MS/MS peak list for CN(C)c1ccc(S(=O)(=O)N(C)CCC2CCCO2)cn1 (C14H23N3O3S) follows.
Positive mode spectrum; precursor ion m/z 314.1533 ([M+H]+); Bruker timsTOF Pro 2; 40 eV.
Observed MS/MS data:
| m/z | rel. int. | ion |
|---|---|---|
| 80.0500 | 6 | C5H6N+ |
| 82.0658 | 19 | C5H8N+ |
| 92.0500 | 5 | C6H6N+ |
| 93.0578 | 11 | C6H7N+ |
| 94.0657 | 51 | C6H8N+ |
| 106.0529 | 5 | C6H6N2+ |
| 109.0765 | 23 | C6H9N2+ |
| 121.0764 | 64 | C7H9N2+ |
| 122.0839 | 31 | C7H10N2+ |
| 137.0714 | 100 |  |
| 139.0869 | 7 |  |
| 185.0383 | 15 | C7H9N2O2S+ |
| 203.0486 | 11 |  |
